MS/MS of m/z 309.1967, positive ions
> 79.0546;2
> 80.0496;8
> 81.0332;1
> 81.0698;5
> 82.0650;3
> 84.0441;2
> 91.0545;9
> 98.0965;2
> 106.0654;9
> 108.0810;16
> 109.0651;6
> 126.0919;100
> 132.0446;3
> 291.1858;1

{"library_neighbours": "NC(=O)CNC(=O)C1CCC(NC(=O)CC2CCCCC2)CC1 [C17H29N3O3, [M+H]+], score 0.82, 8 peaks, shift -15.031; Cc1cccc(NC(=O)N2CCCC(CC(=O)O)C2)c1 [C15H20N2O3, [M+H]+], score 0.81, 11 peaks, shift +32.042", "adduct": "[M+H]+", "formula": "C20H24N2O", "fragments": "126.0919 C7H12NO+; 108.0810 C7H10N+; 106.0654 C7H8N+; 91.0545 C7H7+; 80.0496 C5H6N+", "smiles": "N(C(=O)CCC1CCCN1)c1ccccc1Cc1ccccc1", "instrument": "Bruker timsTOF Pro 2", "collision_energy": "40 eV", "ccs": "169.8"}
